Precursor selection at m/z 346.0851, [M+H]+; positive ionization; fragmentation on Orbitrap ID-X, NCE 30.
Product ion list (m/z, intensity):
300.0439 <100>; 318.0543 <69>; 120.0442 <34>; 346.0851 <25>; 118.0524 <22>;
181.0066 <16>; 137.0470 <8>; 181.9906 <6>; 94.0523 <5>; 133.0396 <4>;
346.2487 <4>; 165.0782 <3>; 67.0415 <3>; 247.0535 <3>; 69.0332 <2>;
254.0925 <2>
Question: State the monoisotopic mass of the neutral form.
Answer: 345.0783
Question: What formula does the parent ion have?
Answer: C16H16N3O4S+
Question: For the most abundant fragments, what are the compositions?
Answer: 318.0543 C14H12N3O4S+; 300.0439 C14H10N3O3S+; 181.9906 C7H4NO3S+; 181.0066 C7H5N2O2S+; 165.0782 C9H11NO2+; 137.0470 C7H7NO2+; 120.0442 C7H6NO+; 118.0524 C7H6N2+
Question: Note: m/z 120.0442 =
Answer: C7H6NO+
Question: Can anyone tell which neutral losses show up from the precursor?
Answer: C2H4 (ethylene) to 318.0543, C2H6O (ethanol) to 300.0439
Question: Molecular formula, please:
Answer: C16H15N3O4S
Question: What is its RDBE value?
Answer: 11
Question: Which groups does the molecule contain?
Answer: ester; aniline nitrogen; sulfonamide; benzene ring; pyridine
Question: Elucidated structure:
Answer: CCOC(=O)c1ccc(NS(=O)(=O)c2c[nH]c3ncccc23)cc1
